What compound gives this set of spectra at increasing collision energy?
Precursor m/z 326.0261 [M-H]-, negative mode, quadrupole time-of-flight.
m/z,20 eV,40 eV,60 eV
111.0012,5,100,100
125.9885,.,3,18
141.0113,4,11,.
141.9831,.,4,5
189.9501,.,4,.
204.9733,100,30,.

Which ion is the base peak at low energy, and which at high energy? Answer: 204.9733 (C7H6ClO3S-) and 111.0012 (C6H4Cl-), respectively.
{"fragments": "204.9733 C7H6ClO3S-, 141.0113 C7H6ClO-, 111.0012 C6H4Cl-", "formula": "C14H14ClNO4S", "name": "3-chloro-N-(2-hydroxy-6-methylphenyl)-4-methoxybenzene-1-sulfonamide", "smiles": "c1(C)cccc(O)c1NS(=O)(=O)c1ccc(OC)c(Cl)c1"}
